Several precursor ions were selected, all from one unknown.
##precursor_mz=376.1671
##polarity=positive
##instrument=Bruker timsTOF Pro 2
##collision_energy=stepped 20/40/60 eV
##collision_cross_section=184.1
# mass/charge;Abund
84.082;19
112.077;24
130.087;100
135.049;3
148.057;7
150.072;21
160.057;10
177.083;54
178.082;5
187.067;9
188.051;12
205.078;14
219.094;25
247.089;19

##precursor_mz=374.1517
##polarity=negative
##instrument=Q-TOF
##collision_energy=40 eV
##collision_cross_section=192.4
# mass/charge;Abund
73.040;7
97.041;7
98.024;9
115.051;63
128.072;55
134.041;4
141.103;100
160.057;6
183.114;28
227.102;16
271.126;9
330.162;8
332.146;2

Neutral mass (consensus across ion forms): 375.1598 from 376.1671 as [M+H]+; 375.1590 from 374.1517 as [M-H]-
Composition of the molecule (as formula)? C19H22FN3O4
Which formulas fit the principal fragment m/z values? from the [M+H]+ precursor, 219.094 C12H12FN2O+, 177.083 C10H10FN2+, 150.072 C9H9FN+, 130.087 C6H12NO2+, 112.077 C6H10NO+
Structure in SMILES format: C1CCN(C(=O)C(Cc2c[nH]c3cc(F)ccc23)NC(C)=O)CC1C(=O)O
